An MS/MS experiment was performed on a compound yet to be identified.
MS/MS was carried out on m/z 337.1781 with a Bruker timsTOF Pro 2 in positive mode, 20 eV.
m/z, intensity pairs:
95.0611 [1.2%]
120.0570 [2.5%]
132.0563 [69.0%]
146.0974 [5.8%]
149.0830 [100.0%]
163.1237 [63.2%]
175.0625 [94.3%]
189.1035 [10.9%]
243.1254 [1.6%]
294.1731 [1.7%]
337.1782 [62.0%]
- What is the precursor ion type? [M+H]+
- Determine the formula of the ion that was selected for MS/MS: C18H21N6O+
- What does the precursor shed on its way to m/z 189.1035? C7H8N4
- Which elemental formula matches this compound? C18H20N6O
- Sum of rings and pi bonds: 12
- What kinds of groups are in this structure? aniline nitrogen; urea; benzene ring; pyridine; pyrrolidine
- Which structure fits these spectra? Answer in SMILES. C(=O)(NCc1nnc2ccccn12)NC1CCN(c2ccccc2)C1
